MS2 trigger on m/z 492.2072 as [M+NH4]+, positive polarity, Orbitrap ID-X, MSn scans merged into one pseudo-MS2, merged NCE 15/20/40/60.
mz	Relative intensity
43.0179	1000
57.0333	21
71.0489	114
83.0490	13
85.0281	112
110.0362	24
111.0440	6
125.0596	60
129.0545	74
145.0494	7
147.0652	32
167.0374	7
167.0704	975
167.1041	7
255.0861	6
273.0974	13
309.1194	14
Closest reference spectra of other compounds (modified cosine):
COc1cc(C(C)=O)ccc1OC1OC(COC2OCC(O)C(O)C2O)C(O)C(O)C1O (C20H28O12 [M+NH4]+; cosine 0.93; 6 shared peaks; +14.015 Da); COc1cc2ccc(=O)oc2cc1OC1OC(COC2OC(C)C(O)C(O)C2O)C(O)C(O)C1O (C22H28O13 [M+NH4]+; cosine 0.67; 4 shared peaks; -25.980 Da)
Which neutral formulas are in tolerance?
C21H30O12 (-0.7 ppm), C19H30ClF3N2O6 (-2.3 ppm), C16H24F6N8S (-3.2 ppm); 152 CHNOPSFCl formulas within 5 ppm
Best-fit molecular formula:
C21H30O12
Ion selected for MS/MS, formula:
C21H34NO12+
Note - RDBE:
7
Which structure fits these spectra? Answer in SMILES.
COc1cc(C(C)=O)ccc1OC1OC(COC2OC(C)C(O)C(O)C2O)C(O)C(O)C1O
State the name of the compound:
2-methoxy-4-acetylphenol 1-O-alpha-rhamnopyranosyl-(1''->6')-beta-glucopyranoside
